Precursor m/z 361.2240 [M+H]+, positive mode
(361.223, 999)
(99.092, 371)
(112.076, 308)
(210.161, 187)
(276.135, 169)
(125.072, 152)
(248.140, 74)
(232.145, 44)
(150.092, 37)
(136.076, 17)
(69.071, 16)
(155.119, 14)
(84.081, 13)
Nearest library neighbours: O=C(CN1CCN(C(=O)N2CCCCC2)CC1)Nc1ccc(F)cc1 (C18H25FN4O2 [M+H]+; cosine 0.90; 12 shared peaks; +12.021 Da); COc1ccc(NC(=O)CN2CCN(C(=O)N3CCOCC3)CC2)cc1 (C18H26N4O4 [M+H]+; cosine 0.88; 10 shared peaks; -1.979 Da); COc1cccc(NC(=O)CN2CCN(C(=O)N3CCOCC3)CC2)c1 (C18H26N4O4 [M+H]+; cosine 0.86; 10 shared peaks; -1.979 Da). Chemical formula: C19H28N4O3. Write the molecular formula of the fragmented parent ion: C19H29N4O3+. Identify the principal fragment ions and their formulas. 276.135 C14H18N3O3+; 210.161 C11H20N3O+; 125.072 C6H9N2O+; 112.076 C6H10NO+; 99.092 C5H11N2+. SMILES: COc1ccc(NC(=O)CN2CCN(C(=O)N3CCCCC3)CC2)cc1. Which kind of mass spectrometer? Bruker timsTOF Pro 2. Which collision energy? 20/40/60 eV combined. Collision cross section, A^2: 196.7.
